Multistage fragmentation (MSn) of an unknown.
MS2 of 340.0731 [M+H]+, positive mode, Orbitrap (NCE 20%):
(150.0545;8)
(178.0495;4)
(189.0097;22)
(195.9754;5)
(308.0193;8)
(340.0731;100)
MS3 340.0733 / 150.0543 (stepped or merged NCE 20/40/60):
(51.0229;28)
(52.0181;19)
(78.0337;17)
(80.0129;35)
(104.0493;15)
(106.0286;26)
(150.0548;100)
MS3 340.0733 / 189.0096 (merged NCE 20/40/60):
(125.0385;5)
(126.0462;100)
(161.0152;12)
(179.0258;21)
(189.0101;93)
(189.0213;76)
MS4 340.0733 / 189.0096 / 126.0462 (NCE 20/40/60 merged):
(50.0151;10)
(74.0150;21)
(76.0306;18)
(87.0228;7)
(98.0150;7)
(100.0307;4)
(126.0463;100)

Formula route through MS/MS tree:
C19H15ClNO3+, minus C11H7ClO gives C8H8NO2+
C19H15ClNO3+, minus C8H9NO2 gives C11H6ClO+, minus CClO gives C10H6+
{"formula": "C19H14ClNO3", "smiles": "O=C(Nc1ccc2c(c1)OCCO2)c1cccc2c(Cl)cccc12"}
